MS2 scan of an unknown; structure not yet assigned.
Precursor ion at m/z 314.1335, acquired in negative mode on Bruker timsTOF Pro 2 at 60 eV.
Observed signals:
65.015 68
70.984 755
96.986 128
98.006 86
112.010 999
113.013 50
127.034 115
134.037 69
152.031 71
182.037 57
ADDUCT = [M-H]-
FORMULA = C17H21N3OS
GROUPS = amide, aniline nitrogen, benzene ring
SMILES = CNc1snc(C)c1C(=O)NCC1CCCc2ccccc21
NAME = 3-methyl-5-(methylamino)-N-[(1,2,3,4-tetrahydronaphthalen-1-yl)methyl]-1,2-thiazole-4-carboxamide
